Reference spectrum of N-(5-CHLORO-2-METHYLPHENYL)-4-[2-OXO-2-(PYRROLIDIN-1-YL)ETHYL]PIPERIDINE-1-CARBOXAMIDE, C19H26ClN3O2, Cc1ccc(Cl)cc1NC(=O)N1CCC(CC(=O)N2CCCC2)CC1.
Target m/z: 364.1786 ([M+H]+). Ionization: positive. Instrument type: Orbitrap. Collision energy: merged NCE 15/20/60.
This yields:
masses = [55.0542, 70.0651, 72.0807, 82.0651, 98.0600, 126.0913, 180.1385, 223.1442, 364.1790];
heights = [16, 3, 9, 6, 46, 4, 7, 100, 9];
